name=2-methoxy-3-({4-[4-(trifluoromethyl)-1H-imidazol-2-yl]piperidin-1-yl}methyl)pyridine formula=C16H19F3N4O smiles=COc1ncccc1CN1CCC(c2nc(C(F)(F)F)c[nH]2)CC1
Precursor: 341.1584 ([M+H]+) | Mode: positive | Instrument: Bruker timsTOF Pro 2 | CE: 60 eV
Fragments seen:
(65.039,5)
(78.035,4)
(92.050,100)
(94.066,17)
(110.060,2) [C6H8NO+]
(122.061,11) [C7H8NO+]
CCS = 172.7
